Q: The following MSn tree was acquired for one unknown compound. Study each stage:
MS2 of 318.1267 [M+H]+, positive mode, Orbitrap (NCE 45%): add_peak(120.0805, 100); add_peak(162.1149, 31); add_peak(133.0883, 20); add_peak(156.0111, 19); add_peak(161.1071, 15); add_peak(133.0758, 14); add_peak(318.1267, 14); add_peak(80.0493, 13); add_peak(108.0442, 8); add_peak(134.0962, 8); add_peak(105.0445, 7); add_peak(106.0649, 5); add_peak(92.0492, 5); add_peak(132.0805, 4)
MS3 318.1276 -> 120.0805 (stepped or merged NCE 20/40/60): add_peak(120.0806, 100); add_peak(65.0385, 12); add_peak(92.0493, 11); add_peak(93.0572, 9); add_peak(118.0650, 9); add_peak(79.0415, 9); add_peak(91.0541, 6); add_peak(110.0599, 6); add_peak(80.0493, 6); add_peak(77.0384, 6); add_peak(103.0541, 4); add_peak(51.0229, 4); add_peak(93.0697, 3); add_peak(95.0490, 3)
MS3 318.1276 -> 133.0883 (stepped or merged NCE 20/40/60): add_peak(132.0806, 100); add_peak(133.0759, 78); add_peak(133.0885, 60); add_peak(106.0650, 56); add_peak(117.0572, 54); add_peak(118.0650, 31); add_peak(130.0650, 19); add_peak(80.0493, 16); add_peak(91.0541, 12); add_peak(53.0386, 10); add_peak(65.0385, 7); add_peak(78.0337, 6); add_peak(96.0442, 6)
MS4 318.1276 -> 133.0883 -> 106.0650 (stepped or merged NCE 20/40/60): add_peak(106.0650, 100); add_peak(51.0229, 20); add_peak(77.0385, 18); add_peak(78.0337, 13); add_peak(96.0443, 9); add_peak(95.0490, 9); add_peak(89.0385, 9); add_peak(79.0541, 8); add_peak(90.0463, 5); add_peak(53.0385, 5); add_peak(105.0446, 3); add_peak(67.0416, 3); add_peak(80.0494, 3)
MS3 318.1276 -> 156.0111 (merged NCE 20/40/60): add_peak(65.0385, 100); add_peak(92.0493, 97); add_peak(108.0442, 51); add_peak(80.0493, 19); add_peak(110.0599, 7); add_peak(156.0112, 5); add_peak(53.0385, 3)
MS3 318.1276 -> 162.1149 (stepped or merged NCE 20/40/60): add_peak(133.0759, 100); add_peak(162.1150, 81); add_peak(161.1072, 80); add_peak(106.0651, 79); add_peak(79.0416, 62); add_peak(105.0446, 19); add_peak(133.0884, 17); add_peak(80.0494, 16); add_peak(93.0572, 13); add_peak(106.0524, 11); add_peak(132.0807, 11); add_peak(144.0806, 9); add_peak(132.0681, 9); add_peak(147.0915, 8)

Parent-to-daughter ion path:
C16H20N3O2S+ -(C8H10N2O2S)-> C8H10N+
C16H20N3O2S+ -(C7H9N2O2S)-> C9H11N+ -(C2H3)-> C7H8N+
C16H20N3O2S+ -(C10H14N2)-> C6H6NO2S+
C16H20N3O2S+ -(C6H6NO2S)-> C10H14N2+
formula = C16H19N3O2S
smiles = C1CCCN(S(=O)(=O)c2ccc(N)cc2)C1c1cccnc1
